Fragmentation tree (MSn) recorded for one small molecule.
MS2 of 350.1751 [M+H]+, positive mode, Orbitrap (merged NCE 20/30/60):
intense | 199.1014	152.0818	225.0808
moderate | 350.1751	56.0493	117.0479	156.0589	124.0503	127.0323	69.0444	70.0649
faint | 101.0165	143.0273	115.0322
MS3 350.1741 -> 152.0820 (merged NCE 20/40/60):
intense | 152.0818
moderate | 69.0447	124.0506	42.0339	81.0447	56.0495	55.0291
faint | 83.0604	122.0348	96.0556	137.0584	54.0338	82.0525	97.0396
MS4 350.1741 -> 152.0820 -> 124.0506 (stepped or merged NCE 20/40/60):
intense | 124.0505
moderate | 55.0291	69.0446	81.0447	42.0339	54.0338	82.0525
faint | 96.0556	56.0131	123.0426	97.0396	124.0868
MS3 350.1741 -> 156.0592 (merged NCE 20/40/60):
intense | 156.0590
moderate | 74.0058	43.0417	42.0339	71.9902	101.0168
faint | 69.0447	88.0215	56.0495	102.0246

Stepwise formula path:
C15H24N7OS+ -(C8H14N4S)-> C7H10N3O+ -(C2H4)-> C5H6N3O+
C15H24N7OS+ -(C9H14N4O)-> C6H10N3S+
Identify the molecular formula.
C15H23N7OS
SMILES:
CCc1nsc(N2CCN(C(=O)Nc3cn(C)nc3CC)CC2)n1
